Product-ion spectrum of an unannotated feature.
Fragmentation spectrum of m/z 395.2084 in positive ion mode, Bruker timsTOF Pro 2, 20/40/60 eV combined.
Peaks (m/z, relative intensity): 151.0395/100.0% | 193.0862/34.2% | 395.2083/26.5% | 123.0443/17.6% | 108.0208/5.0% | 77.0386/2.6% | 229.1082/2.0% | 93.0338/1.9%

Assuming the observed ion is [M+H]+, M is 395.2084 - 1.0073 = 394.2011 Da.
72 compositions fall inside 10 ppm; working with C22H26N4O3 (+1.6 ppm; RDBE 12).
Major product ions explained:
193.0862 C11H13O3+, loss of C11H14N4
151.0395 C8H7O3+, loss of C14H20N4
123.0443 C7H7O2+, loss of C15H20N4O
Which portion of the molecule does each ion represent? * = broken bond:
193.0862 *C(=O)c1ccc(OC(C)C)c(OC)c1
151.0395 *Oc1ccc(C(*)=O)cc1OC
123.0443 *Oc1ccc(*)cc1OC
It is 1-[3-methoxy-4-(propan-2-yloxy)benzoyl]-4-{[1,2,4]triazolo[4,3-a]pyridin-3-yl}piperidine, C22H26N4O3; SMILES string c1(C(=O)N2CCC(c3nnc4ccccn34)CC2)ccc(OC(C)C)c(OC)c1.
